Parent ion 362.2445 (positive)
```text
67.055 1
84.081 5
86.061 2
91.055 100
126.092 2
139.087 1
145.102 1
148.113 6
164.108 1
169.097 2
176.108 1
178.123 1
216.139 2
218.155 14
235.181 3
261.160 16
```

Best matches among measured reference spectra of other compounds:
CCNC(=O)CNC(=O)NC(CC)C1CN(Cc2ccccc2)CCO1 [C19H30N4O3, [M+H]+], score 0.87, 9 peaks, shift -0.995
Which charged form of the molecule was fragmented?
[M+H]+
Candidate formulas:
C20H31N3O3 (+1.9 ppm), C10H29F2N9O3 (+3.0 ppm), C18H28FN7 (-5.0 ppm); 20 CHNOPSFCl formulas within 10 ppm
Assigned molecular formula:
C20H31N3O3
Major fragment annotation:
261.160 C15H21N2O2+, 218.155 C14H20NO+, 148.113 C10H14N+, 91.055 C7H7+, 84.081 C5H10N+
Structure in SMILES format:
CCC(NC(=O)NCC1(O)CCC1)C1CN(Cc2ccccc2)CCO1
Which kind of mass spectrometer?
Bruker timsTOF Pro 2
Energy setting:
40 eV
CCS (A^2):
192.2
